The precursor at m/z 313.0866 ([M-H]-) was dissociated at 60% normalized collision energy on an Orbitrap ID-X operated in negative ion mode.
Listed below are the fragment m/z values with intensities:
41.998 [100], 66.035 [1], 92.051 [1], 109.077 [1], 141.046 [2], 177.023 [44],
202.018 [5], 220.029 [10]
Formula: C16H15ClN4O
Fragments: 220.029 C10H7ClN3O-; 202.018 C10H5ClN3-; 177.023 C9H6ClN2-; 41.998 CNO-
Smiles: CC(NC(=O)c1cn[nH]c1-c1cccc(Cl)c1)c1ccc[nH]1
